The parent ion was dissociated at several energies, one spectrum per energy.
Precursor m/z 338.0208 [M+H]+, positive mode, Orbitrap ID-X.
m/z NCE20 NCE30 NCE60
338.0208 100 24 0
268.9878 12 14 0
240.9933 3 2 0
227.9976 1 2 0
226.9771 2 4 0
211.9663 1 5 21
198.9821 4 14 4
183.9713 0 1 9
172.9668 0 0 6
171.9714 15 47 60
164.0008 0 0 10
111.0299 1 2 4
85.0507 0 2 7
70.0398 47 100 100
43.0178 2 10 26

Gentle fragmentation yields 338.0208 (C13H10Cl2N5O2+) as the main ion, while stronger fragmentation makes 70.0398 (C2H4N3+) the main ion.
{"fragments": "268.9878 C11H7Cl2N2O2+, 211.9663 C9H4Cl2NO+, 70.0398 C2H4N3+", "formula": "C13H9Cl2N5O2", "smiles": "Cc1onc(-c2c(Cl)cccc2Cl)c1C(=O)Nn1cnnc1"}
